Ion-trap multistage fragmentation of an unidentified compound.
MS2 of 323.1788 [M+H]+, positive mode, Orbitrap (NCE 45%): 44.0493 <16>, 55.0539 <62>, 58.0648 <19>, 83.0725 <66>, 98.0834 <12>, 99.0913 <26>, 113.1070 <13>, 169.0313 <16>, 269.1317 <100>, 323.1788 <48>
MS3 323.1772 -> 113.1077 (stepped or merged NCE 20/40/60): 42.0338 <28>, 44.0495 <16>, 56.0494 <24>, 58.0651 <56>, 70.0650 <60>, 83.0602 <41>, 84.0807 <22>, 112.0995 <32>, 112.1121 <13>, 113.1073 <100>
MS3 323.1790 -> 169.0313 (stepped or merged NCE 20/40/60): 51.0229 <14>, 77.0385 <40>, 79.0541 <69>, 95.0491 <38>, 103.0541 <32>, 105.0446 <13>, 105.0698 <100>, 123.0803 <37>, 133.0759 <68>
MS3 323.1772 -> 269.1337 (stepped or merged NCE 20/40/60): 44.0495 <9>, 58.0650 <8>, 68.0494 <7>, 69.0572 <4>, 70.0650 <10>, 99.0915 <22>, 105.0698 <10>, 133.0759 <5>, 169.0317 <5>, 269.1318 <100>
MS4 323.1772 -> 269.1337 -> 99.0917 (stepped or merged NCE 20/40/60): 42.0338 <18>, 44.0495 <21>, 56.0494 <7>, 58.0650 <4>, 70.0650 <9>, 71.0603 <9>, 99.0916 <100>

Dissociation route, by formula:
C17H27N2O2S+ -(C11H14O2S)-> C6H13N2+
C17H27N2O2S+ -(C9H18N2)-> C8H9O2S+
C17H27N2O2S+ -(C4H6)-> C13H21N2O2S+ -(C8H10O2S)-> C5H11N2+
- Chemical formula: C17H26N2O2S
- Can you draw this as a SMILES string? Cc1ccc(S(=O)(=O)N2CCCN(C3CCC3)CC2)cc1C
